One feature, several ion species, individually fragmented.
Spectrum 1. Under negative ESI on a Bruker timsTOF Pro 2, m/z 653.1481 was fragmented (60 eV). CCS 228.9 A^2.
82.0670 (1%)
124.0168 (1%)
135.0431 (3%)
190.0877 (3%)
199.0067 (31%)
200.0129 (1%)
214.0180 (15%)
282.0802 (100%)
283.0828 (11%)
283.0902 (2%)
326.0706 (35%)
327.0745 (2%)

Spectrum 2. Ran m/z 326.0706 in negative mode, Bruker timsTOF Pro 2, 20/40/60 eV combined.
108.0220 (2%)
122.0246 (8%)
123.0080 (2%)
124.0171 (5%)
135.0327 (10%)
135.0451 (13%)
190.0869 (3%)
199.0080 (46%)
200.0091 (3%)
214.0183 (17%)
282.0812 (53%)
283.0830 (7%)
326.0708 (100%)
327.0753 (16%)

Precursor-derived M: 327.0777 from 653.1481 as [2M-H]-; 327.0779 from 326.0706 as [M-H]-.
Formula: C14H17NO6S
Fragments: from the [2M-H]- precursor, 326.0706 C14H16NO6S-, 282.0802 C13H16NO4S-, 214.0180 C8H8NO4S-, 199.0067 C8H7O4S-
Smiles: O=C(O)C1CCN(S(=O)(=O)c2ccc3c(c2)OCCO3)CC1
